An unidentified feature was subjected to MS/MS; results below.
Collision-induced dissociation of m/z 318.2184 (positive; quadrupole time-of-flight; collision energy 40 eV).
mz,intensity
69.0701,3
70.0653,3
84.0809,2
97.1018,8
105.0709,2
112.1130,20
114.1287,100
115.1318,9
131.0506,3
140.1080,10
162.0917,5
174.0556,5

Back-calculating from [M+H]+, 318.2184 - 1.0073 yields a neutral mass of 317.2111 Da.
Filtering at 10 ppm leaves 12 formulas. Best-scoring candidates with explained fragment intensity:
C18H27N3O2 +2.5 ppm, 95%
C13H28ClN7 +5.2 ppm, 85%
C11H24FN9O +7.4 ppm, 93%
Best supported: C18H27N3O2, mass error +2.5 ppm, RDBE 7.
Fragment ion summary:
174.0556 C10H8NO2+, loss of C8H20N2
162.0917 C10H12NO+, loss of C8H16N2O
140.1080 C8H14NO+, loss of C10H14N2O
131.0506 C9H7O+, loss of C9H21N3O
114.1287 C7H16N+, loss of C11H12N2O2
112.1130 C7H14N+, loss of C11H14N2O2
97.1018 C7H13+, loss of C11H15N3O2
Taken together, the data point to CNC(=O)c1cccc(CCNC(=O)N2CCC(C)CC2C)c1 (C18H27N3O2).
